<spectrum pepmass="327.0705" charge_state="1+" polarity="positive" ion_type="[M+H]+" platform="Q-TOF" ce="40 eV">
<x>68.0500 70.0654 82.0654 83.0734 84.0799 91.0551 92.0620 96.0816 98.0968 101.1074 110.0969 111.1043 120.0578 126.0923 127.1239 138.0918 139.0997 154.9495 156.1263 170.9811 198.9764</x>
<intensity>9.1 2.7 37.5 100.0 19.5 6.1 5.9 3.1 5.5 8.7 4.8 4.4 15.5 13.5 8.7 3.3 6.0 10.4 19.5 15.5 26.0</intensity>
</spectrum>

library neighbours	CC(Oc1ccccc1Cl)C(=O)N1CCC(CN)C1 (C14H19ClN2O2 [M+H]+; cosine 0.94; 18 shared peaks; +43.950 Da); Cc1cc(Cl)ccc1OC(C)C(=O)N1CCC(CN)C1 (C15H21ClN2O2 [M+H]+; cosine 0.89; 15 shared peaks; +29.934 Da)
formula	C14H19BrN2O2
groups	amide, primary amine, benzene ring, pyrrolidine, aryl bromide
name	1-[3-(aminomethyl)pyrrolidin-1-yl]-2-(4-bromophenoxy)propan-1-one
smiles	CC(Oc1ccc(Br)cc1)C(=O)N1CCC(CN)C1
